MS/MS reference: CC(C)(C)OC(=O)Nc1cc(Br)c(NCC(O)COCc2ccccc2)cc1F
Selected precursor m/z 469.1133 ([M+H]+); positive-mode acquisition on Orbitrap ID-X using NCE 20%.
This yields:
> 334.132 100.0 [C17H19FN2O4+]
> 91.054 24.6 [C7H7+]
> 413.051 13.7 [C17H19BrFN2O4+]
> 321.996 10.6 [C10H12BrFN2O4+]
> 390.195 5.4 [C21H27FN2O4+]
> 273.103 4.8
> 334.086 2.8
